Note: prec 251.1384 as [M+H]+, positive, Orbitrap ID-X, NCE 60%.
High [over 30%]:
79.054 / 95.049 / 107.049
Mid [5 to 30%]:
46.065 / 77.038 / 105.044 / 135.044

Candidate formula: C13H18N2O3. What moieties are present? amide; furan. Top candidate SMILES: C1(c2occc2C(=O)NC(C)C(=O)N(C)C)CC1.
